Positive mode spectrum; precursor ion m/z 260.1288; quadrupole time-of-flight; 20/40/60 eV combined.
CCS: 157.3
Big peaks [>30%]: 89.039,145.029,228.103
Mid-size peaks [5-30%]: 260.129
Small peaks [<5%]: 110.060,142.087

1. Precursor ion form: [M+H]+
2. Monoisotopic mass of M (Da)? 259.1208
3. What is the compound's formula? C15H17NO3
4. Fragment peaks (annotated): 228.103 C14H14NO2+, 145.029 C9H5O2+, 89.039 C7H5+
5. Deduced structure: C1(OC)CCCN(C(=O)c2cc3ccccc3o2)C1
6. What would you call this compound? 1-(1-benzofuran-2-carbonyl)-3-methoxypiperidine
